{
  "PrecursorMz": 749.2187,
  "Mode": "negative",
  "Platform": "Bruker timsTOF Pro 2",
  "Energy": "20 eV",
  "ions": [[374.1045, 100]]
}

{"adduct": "[2M-H]-", "formula": "C19H18FNO6", "fragments": "374.1045 C19H17FNO6-"}
